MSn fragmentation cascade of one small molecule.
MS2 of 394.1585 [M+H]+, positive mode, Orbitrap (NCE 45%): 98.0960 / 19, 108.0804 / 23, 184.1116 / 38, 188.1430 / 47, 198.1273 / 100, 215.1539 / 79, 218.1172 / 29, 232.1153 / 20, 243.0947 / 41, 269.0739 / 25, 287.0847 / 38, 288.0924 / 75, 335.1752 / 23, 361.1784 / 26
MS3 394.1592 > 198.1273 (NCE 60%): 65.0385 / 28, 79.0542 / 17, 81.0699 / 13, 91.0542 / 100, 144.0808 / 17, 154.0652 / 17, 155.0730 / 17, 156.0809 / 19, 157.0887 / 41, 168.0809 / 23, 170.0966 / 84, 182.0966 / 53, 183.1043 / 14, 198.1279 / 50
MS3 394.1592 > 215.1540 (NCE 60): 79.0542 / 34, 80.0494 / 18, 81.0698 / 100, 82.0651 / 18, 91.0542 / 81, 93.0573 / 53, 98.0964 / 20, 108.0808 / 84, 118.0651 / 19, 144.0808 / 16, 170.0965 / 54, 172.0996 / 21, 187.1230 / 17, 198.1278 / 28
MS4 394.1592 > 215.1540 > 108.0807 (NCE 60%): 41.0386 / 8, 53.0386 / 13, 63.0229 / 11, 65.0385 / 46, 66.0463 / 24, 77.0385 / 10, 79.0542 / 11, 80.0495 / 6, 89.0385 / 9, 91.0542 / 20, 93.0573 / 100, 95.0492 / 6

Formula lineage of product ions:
C22H24N3O2S+ -(C8H5NO2S)-> C14H19N2+ -(C7H9N)-> C7H10N+
- Which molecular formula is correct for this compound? C22H23N3O2S
- Structure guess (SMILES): Cc1cccc(NC2=NC(=S)N(c3cccc(C(=O)O)c3)C23CCCCC3)c1
- Give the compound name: 3-{4-[(3-methylphenyl)imino]-2-thioxo-1,3-diazaspiro[4.5]dec-1-yl}benzoic acid
